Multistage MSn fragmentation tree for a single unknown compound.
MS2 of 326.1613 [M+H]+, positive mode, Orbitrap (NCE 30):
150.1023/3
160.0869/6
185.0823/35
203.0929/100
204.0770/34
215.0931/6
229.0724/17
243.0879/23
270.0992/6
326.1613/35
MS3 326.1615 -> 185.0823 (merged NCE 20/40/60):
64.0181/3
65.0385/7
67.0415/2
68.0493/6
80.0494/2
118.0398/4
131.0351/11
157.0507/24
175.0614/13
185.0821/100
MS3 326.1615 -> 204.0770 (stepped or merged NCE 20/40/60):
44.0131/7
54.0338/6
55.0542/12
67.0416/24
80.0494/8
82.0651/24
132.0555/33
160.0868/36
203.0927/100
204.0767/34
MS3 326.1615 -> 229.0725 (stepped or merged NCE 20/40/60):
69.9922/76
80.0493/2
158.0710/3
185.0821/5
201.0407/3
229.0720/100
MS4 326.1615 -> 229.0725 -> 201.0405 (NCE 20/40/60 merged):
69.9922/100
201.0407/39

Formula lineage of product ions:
C17H20N5O2+ -(C7H11NO2)-> C10H9N4+
Formula: C17H19N5O2
Smiles: CC(C)(C)c1cc(NC(=O)c2ccc3nc(C4CC4)cn3n2)on1
